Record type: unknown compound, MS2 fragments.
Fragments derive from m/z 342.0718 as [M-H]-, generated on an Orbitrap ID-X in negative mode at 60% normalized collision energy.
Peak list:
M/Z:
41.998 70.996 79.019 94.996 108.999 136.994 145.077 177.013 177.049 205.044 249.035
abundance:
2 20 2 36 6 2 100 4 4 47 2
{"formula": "C17H14FN3O2S", "smiles": "Cc1c(C(=O)Nc2ccc(F)cc2)sc2nc3n(c(=O)c12)CCC3"}
